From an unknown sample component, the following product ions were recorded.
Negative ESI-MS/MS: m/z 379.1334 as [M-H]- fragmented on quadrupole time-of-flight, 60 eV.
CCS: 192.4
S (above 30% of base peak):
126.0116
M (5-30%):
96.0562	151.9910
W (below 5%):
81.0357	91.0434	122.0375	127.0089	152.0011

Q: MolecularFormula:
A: C21H21ClN4O
Q: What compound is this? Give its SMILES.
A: Cc1cnn(C2CCCc3ccccc32)c1NC(=O)Cc1ccc(Cl)cn1
